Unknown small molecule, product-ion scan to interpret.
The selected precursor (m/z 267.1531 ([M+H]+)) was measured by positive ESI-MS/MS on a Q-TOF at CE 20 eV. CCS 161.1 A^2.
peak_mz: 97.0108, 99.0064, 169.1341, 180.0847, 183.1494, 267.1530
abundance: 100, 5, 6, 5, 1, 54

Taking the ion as [M+H]+, the neutral mass is 267.1531 - 1.0073 = 266.1458 Da.
10 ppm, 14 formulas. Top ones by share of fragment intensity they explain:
C14H22N2OS +2.0 ppm, 96%
C11H23FN2O2S -2.3 ppm, 6%
C9H17F3N6 -3.2 ppm, 6%
C11H20F2N2O3 +6.1 ppm, 96%
C7H19FN8S +7.8 ppm, 96%
C14H22N2OS and C11H20F2N2O3 explain the fragments about equally well. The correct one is C14H22N2OS (+2.0 ppm, RDBE 5).
Assign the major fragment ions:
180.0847 C10H14NS+, loss of C4H9NO
169.1341 C9H17N2O+, loss of C5H6S
97.0108 C5H5S+, loss of C9H18N2O
Annotated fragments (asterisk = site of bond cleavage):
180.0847 *C1CCCN(Cc2cccs2)C1
169.1341 *N1CCCC(NC(=O)CCC)C1
97.0108 *Cc1cccs1
Confirmed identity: N-{1-[(thiophen-2-yl)methyl]piperidin-3-yl}butanamide, C14H22N2OS, CCCC(=O)NC1CCCN(Cc2cccs2)C1
